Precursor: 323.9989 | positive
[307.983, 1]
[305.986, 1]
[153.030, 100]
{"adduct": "[M+H]+", "formula": "C12H10BrN3O3", "smiles": "C(=O)(Nc1cccc(Br)c1)c1cn(C)c(=O)[nH]c1=O", "instrument": "Bruker timsTOF Pro 2", "collision_energy": "stepped 20/40/60 eV", "ccs": "164.1"}
